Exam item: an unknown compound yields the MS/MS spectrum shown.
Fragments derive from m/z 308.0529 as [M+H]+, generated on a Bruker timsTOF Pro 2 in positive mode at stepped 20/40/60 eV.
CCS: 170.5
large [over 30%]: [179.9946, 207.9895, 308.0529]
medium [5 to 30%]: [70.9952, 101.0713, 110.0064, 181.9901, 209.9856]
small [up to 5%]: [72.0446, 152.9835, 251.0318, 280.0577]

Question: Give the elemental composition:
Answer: C13H13N3O2S2
Question: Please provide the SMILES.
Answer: O=C1CN(C(=O)Cc2csc(-c3ccsc3)n2)CCN1
